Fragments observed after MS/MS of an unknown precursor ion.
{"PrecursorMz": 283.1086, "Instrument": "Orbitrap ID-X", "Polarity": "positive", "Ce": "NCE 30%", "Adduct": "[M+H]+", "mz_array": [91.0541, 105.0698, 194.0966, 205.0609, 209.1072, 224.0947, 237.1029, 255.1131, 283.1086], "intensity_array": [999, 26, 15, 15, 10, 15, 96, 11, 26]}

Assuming [M+H]+, what neutral mass results? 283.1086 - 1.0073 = 282.1013 Da.
There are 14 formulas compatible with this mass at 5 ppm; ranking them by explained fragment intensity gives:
C7H16FN6O3P +2.7 ppm, 100%
C16H14N2O3 +3.1 ppm, 100%
C13H15FN2O4 -0.9 ppm, 97%
C11H17F3N2OS -0.2 ppm, 88%
C14H16F2N2S +3.9 ppm, 88%
Result: C16H14N2O3 (+3.1 ppm, RDBE 11). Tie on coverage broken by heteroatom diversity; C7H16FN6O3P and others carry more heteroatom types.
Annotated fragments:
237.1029 C15H13N2O+, loss of formic acid (or H2O + CO) (CH2O2)
91.0541 C7H7+, loss of C9H8N2O3; benzyl/tropylium
Rough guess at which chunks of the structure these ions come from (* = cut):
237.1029 *COc1nn(Cc2ccccc2)c2ccccc12
91.0541 *Cc1ccccc1
What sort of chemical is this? Organoheterocyclic compounds > Benzopyrazoles > Indazoles
The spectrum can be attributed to bendazac, C16H14N2O3, c12ccccc1c(OCC(=O)O)nn2Cc1ccccc1.
